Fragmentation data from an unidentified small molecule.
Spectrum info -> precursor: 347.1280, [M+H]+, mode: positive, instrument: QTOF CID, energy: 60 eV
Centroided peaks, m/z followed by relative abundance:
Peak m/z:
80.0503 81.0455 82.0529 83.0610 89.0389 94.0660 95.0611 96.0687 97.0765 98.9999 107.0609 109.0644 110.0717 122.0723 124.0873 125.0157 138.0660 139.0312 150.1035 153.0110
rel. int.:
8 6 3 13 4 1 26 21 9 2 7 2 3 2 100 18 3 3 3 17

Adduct [M+H]+ -> M = 347.1280 - 1.0073 = 346.1207 Da
Elemental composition C17H19ClN4O2 (+3.1 ppm, RDBE 10), picked from 88 formulas within 10 ppm.
Fragment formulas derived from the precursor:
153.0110 C8H6ClO+, loss of C9H14N4O
125.0157 C7H6Cl+, loss of C10H14N4O2; chlorobenzyl
124.0873 C6H10N3+, loss of C11H10ClNO2
97.0765 C5H9N2+, loss of C12H11ClN2O2
96.0687 C5H8N2+, loss of C12H12ClN2O2
95.0611 C5H7N2+, loss of C12H13ClN2O2
83.0610 C4H7N2+, loss of C13H13ClN2O2
Substructures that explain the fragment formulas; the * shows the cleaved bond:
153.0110 *C(=O)c1ccc(C)cc1Cl
125.0157 *c1ccc(C)cc1Cl
124.0873 *CN(*)c1cc(C)nn1C
97.0765 *c1cc(C)nn1C
We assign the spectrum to 2-chloro-N-[1-(1,3-dimethyl-1H-pyrazol-5-yl)-2-oxopyrrolidin-3-yl]-4-methylbenzamide, formula C17H19ClN4O2, SMILES Cc1ccc(C(=O)NC2CCN(c3cc(C)nn3C)C2=O)c(Cl)c1.
